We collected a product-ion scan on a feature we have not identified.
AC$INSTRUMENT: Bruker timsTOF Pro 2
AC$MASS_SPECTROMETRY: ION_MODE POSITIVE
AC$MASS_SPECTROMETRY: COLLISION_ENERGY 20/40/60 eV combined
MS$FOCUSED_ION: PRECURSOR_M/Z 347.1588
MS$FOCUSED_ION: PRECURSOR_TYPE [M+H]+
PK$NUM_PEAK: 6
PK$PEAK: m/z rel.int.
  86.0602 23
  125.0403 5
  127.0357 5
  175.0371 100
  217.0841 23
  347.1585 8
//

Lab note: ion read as [M+H]+, so M = 347.1588 - 1.0073 = 346.1515 Da.
Mass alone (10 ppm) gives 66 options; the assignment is C16H21F3N2O3, error +3.2 ppm, RDBE 6.
Here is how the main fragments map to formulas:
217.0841 C11H12F3O+, loss of C5H10N2O2
175.0371 C8H6F3O+, loss of C8H16N2O2
127.0357 C7H5F2+, loss of C9H17FN2O3
86.0602 C4H8NO+, loss of C12H14F3NO2
These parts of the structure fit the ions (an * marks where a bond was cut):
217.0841 *Cc1ccc(OC(C)C)cc1C(F)(F)F
175.0371 *Cc1ccc(O*)cc1C(F)(F)F
86.0602 *C1COCCN1
Record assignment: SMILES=CC(C)Oc1ccc(CNC(=O)C2COCCN2)c(C(F)(F)F)c1; formula=C16H21F3N2O3
